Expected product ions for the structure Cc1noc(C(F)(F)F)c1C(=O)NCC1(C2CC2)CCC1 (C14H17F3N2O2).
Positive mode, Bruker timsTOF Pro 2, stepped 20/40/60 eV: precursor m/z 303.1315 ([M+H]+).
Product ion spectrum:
mass/charge;I;Ion
67.0557;3;C5H7+
79.0557;3;
81.0712;9;C6H9+
107.0865;2;
109.1022;100;C8H13+
128.0152;28;
175.0324;4;C6H5F2N2O2+
178.0122;31;C6H3F3NO2+
195.0386;26;C6H6F3N2O2+
207.0384;10;C7H6F3N2O2+
303.1328;19;C14H18F3N2O2+
